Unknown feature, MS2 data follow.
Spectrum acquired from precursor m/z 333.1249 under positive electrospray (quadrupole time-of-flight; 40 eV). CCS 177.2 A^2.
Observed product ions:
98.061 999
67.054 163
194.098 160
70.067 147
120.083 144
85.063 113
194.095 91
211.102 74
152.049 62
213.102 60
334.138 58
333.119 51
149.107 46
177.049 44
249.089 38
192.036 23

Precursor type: [M+Na]+. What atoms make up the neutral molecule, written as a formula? C15H22N2O3S. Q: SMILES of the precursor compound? CC(C)NS(=O)(=O)Cc1ccccc1CNC(=O)C1CC1.
